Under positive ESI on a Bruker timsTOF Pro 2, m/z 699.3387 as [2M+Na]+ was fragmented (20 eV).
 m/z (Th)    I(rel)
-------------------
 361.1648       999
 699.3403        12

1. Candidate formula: C19H22N4O2
2. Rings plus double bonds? 11
